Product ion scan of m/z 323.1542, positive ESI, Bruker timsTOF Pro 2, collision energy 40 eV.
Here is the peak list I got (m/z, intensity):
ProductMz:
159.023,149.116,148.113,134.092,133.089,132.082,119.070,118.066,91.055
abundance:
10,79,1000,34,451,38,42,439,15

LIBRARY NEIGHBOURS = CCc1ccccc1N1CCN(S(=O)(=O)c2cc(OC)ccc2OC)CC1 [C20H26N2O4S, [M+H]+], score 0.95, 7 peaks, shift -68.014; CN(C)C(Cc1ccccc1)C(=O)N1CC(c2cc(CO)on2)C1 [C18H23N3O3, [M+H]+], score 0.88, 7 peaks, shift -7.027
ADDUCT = [M+H]+
CANDIDATE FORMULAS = C15H22N4O2S (+1.8 ppm), C14H27ClN2O2S (-3.9 ppm), C17H20F2N2O2 (-7.3 ppm); 37 CHNOPSFCl formulas within 10 ppm
FORMULA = C15H22N4O2S
PRECURSOR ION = C15H23N4O2S+
GROUPS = aniline nitrogen; sulfonamide; benzene ring; imidazole
SMILES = Cc1nc(S(=O)(=O)NC(C)c2ccccc2N(C)C)cn1C
